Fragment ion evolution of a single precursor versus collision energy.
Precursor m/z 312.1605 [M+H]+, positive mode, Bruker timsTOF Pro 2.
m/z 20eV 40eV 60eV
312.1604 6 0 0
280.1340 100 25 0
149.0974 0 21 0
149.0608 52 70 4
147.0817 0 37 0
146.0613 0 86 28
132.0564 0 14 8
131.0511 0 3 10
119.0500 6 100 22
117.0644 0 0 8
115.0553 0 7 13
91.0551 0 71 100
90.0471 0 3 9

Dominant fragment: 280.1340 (C18H18NO2+) at low energy, 91.0551 (C7H7+) at high energy.
FORMULA: C19H21NO3
SMILES: COCc1ccccc1C(=O)N1CCc2cccc(OC)c2C1
